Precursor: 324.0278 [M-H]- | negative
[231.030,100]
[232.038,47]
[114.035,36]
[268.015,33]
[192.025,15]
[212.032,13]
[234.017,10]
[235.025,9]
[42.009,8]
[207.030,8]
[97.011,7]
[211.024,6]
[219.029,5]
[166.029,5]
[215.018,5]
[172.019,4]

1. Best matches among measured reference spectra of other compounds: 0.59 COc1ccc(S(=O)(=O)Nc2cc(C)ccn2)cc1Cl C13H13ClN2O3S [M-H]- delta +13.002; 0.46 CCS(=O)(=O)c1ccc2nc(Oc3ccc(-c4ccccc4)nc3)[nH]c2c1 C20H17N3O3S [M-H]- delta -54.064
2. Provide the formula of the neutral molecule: C13H7ClF3N5
3. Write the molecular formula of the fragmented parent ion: C13H6ClF3N5-
4. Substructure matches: benzene ring; pyridine; trifluoromethyl; aryl chloride
5. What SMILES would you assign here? FC(F)(F)c1cc(-c2cncc(-c3nn[nH]n3)c2)ccc1Cl
6. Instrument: Orbitrap ID-X
7. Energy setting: NCE 60
